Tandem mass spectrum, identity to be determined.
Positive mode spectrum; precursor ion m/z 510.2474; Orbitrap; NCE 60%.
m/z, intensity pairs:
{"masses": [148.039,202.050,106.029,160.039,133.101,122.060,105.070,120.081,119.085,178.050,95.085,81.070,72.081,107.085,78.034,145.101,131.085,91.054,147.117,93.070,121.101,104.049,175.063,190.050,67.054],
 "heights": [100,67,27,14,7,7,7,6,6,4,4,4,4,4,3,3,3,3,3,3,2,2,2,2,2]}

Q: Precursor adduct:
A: [M+H]+
Q: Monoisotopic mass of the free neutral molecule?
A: 509.2414
Q: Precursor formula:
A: C29H36NO7+
Q: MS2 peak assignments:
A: 202.050 C11H8NO3+, 160.039 C9H6NO2+, 133.101 C10H13+, 119.085 C9H11+, 107.085 C8H11+, 105.070 C8H9+, 95.085 C7H11+, 81.070 C6H9+
Q: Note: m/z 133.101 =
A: C10H13+
Q: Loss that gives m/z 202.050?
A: C18H28O4
Q: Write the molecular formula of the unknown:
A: C29H35NO7
Q: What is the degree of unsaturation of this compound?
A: 13
Q: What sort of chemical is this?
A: Steroids and steroid derivatives
Q: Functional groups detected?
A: ester, pyridine
Q: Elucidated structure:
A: CC12CCC3C(C)(COC(C)=O)C(OC(C)=O)CCC3(C)C1Cc1c(cc(-c3cccnc3)oc1=O)O2
Q: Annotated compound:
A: Pyripyropene O
